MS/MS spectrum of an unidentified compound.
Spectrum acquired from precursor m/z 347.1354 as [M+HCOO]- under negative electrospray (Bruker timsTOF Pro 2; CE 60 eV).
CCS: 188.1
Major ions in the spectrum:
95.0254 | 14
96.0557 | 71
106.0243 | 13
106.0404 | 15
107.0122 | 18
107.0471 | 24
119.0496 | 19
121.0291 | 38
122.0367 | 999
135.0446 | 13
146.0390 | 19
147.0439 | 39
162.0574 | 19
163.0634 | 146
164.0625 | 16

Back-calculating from [M+HCOO]-, 347.1354 - 44.9982 yields a neutral mass of 302.1372 Da.
Taking C15H18N4O3 from the 32 candidates at 10 ppm (-2.3 ppm error, RDBE 9).
Fragments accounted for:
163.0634 C7H7N4O-, loss of C9H12O4
147.0439 C9H7O2-, loss of C7H12N4O3
122.0367 C5H4N3O-, loss of C11H15NO4
121.0291 C7H5O2-, loss of C9H14N4O3
96.0557 C4H6N3-, loss of C12H13NO5
Fragment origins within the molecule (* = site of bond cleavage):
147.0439 *Oc1cccc2c1OCC(*)C2
122.0367 *C(=O)Nc1cnn(C)c1
121.0291 *Oc1c(*)cccc1OC
96.0557 *Nc1cnn(C)c1
Our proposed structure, COc1cccc2c1OCC(NC(=O)Nc1cnn(C)c1)C2, matches the formula C15H18N4O3.
